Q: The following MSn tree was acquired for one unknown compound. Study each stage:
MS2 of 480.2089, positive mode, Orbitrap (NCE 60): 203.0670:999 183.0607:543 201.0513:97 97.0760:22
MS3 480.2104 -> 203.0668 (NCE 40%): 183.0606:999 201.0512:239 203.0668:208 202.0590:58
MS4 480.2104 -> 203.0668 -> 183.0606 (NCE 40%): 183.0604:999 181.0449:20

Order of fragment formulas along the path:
C27H28F2N3O3+ -(C14H19N3O3)-> C13H9F2+ -(FH)-> C13H8F+
1. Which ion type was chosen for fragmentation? [M+H]+
2. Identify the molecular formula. C27H27F2N3O3
3. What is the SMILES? COC(=O)c1ccccc1NC(=O)CN1CCN(C(c2ccc(F)cc2)c2ccc(F)cc2)CC1
